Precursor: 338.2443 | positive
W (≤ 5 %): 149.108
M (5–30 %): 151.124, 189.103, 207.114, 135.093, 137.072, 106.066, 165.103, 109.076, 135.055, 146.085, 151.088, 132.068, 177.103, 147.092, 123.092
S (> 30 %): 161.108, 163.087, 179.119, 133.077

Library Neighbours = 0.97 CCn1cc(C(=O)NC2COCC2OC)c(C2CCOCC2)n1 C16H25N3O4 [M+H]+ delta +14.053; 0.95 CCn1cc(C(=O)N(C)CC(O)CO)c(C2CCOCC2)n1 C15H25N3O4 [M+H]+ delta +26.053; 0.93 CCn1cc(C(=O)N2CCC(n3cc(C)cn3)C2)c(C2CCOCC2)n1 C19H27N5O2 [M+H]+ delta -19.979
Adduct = [M+H]+
Formula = C18H31N3O3
Fragments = 179.119 C10H15N2O+, 163.087 C9H11N2O+, 161.108 C10H13N2+, 151.124 C9H15N2+, 133.077 C8H9N2+
Smiles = CCC(NC(=O)c1cn(CC)nc1C1CCOCC1)C(O)C(C)C
Instrument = Bruker timsTOF Pro 2
Collision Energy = 40 eV
Ccs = 184.5
